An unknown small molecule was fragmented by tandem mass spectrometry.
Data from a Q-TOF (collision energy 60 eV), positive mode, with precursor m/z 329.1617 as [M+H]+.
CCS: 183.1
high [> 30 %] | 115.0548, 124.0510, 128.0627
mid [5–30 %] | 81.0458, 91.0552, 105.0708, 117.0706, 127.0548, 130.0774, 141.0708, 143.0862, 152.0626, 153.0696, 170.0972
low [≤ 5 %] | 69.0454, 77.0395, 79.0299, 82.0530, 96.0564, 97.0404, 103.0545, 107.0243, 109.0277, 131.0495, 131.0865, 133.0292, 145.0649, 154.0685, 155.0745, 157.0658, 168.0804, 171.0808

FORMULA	C17H20N4O3
SMILES	O=C(O)c1ccccc1C1CCN(C(=O)Nc2cnn(C)c2)CC1
NAME	2-{1-[(1-methyl-1H-pyrazol-4-yl)carbamoyl]piperidin-4-yl}benzoic acid
